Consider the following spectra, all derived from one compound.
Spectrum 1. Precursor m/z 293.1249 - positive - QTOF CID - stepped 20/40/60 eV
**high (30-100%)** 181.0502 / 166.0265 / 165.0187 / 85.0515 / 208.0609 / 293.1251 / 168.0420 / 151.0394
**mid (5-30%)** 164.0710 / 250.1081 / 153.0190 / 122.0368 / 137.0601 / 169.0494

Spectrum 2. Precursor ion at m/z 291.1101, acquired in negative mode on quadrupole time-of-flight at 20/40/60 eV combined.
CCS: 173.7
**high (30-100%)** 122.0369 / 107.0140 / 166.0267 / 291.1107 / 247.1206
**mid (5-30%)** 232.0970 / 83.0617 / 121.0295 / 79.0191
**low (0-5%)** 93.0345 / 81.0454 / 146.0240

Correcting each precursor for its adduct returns 292.1176 from 293.1249 as [M+H]+, 292.1174 from 291.1101 as [M-H]-.
Formula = C13H16N4O4
Fragments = from the [M-H]- precursor, 247.1206 C12H15N4O2-; 122.0369 C5H4N3O-; 121.0295 C7H5O2-; 107.0140 C6H3O2-
Smiles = c1(OC)cc(C(=O)O)ccc1OCc1nnnn1CCC
